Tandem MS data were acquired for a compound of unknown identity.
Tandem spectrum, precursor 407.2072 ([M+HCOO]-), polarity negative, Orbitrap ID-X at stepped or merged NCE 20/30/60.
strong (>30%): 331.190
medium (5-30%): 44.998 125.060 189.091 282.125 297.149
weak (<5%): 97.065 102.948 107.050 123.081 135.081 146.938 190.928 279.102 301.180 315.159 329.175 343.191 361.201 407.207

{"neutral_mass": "362.2093", "precursor_ion": "C22H31O7-", "fragments": "331.190 C20H27O4-, 329.175 C20H25O4-, 315.159 C19H23O4-, 297.149 C19H21O3-, 282.125 C18H18O3-, 189.091 C12H13O2-, 125.060 C7H9O2-", "formula": "C21H30O5", "rdbe": "7", "class": "Lipids and lipid-like molecules > Steroids and steroid derivatives > Hydroxysteroids", "np_class": "Terpenoids > Steroids > Pregnane steroids", "groups": "ketone, alcohol, steroid-type tetracycle", "smiles": "CC12CCC(=O)C=C1CCC1C2C(O)CC2(C)C1CCC2(O)C(=O)CO", "name": "hydrocortisone"}
